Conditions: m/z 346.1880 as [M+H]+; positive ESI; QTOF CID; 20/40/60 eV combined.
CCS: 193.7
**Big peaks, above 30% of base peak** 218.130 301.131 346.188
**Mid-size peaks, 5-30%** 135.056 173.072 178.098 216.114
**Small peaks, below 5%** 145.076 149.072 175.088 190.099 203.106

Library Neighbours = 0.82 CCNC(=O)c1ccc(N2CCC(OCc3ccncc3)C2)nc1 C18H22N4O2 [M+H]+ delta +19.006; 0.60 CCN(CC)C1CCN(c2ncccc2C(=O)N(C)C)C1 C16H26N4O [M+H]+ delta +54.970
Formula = C17H23N5O3
Fragments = 301.131 C15H17N4O3+, 218.130 C12H16N3O+, 216.114 C12H14N3O+, 178.098 C9H12N3O+, 173.072 C10H9N2O+
Smiles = OC1CN(c2ccc(C(=O)N(C)C)cn2)CC1Oc1cnn(CC)c1
